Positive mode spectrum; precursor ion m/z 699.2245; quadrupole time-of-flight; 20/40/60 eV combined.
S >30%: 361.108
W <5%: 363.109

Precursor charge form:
[2M+Na]+
Exact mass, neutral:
338.1179
Deduce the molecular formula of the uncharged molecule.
C18H15FN4O2
Elemental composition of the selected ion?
C36H30F2N8NaO4+
